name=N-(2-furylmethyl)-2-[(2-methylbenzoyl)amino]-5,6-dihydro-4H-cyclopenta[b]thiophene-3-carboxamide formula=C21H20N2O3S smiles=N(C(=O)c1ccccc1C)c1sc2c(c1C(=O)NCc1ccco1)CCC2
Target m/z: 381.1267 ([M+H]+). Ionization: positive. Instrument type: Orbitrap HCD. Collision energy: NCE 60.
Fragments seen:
Peak;Ion m/z;Abundance
1;119.0487;100
2;91.0538;21
3;81.0331;17
4;109.0644;8
